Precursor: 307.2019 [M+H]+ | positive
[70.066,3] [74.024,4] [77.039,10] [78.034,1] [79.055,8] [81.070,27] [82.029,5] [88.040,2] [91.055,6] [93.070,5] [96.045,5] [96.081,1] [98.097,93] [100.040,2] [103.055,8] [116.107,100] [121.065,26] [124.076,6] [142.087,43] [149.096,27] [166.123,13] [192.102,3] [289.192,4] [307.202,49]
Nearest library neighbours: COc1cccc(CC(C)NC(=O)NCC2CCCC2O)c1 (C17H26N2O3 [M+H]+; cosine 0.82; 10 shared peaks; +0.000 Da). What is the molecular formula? C17H26N2O3. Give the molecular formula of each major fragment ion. 149.096 C10H13O+, 142.087 C7H12NO2+, 116.107 C6H14NO+, 98.097 C6H12N+, 81.070 C6H9+. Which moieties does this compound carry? alcohol; urea; benzene ring; piperidine. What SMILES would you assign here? CCOc1ccc(CCNC(=O)N2CC(O)CCC2C)cc1. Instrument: Bruker timsTOF Pro 2. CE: 20/40/60 eV combined. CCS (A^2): 172.6.
